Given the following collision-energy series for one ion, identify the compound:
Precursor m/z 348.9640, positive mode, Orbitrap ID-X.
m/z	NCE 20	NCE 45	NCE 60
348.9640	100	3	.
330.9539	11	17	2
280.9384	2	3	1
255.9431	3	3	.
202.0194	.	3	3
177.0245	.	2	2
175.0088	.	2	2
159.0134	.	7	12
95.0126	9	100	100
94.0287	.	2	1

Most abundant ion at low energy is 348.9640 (C14H10BrN2O2S+); at high energy it is 95.0126 (C5H3O2+).
adduct	[M+H]+
fragments	330.9539 C14H8BrN2OS+, 159.0134 C9H5NS+, 95.0126 C5H3O2+
formula	C14H9BrN2O2S
smiles	O=C(Nc1nc(-c2ccc(Br)cc2)cs1)c1ccco1
